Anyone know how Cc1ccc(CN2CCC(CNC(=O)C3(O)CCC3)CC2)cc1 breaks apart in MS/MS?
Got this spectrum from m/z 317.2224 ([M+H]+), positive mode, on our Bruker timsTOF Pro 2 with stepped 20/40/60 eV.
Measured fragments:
moz <- c(77.0387, 79.0543, 96.0809, 103.0545, 105.0701, 213.1604, 317.2227)
I <- c(10, 11, 3, 7, 100, 2, 75)
Ion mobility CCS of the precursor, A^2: 176.4
